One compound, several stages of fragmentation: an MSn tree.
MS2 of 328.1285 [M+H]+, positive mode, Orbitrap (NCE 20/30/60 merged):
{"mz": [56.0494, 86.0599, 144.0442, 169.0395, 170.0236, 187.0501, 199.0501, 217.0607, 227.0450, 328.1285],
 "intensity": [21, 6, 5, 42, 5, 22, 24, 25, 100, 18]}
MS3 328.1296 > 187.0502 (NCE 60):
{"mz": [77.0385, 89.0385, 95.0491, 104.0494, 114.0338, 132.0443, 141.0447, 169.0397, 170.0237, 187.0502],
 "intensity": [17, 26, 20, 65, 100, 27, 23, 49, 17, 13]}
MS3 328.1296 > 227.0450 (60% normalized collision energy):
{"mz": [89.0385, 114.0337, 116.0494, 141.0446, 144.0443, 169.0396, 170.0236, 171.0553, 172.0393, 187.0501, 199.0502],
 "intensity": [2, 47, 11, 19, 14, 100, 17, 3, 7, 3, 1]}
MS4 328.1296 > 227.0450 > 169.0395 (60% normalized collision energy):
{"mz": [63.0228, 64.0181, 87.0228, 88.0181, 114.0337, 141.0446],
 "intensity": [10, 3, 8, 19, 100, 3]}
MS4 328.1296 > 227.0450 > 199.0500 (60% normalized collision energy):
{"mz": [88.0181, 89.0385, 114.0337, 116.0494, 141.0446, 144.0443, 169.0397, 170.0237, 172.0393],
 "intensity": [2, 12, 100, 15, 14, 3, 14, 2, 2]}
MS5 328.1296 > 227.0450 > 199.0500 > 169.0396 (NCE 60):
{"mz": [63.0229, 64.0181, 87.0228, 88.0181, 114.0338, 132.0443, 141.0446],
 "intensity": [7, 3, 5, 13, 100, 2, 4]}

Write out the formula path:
C17H18N3O4+ -(C7H11NO2)-> C10H7N2O2+
C17H18N3O4+ -(C5H11NO)-> C12H7N2O3+ -(C2H2O2)-> C10H5N2O+
C17H18N3O4+ -(C5H11NO)-> C12H7N2O3+ -(CO)-> C11H7N2O2+ -(CH2O)-> C10H5N2O+
formula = C17H17N3O4
smiles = c12ccccc1c1ncn(CC(=O)NC3CCOCC3)c(=O)c1o2
